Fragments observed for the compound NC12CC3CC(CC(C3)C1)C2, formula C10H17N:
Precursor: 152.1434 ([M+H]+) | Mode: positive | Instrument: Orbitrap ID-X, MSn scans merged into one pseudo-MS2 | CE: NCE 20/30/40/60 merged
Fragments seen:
peak_list = {79.0540: (23, "C6H7+"), 81.0697: (9, "C6H9+"), 91.0541: (11, "C7H7+"), 93.0697: (24, "C7H9+"), 107.0854: (12, "C8H11+"), 135.1167: (100, "C10H15+"), 152.1433: (28, "C10H18N+")}
